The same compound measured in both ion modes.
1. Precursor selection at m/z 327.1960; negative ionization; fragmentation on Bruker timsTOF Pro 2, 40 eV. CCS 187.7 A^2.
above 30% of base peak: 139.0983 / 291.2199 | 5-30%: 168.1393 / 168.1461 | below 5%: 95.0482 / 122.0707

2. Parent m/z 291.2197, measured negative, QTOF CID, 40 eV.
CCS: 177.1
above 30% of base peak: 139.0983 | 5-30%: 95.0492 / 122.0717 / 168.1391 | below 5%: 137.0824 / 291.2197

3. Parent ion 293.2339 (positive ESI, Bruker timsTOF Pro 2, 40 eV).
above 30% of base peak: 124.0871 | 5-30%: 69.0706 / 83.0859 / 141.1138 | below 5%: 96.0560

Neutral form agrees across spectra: 292.2266 from 327.1960 as [M+Cl]-; 292.2270 from 291.2197 as [M-H]-; 292.2266 from 293.2339 as [M+H]+.
1. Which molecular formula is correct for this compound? C16H28N4O
2. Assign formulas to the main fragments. from the [M-H]- precursor, 168.1391 C10H18NO-; 139.0983 C6H11N4-; 122.0717 C6H8N3-; 95.0492 C6H7O-
3. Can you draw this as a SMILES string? Cc1nc(CCCNC(=O)C2CCC(C(C)C)CC2)n[nH]1
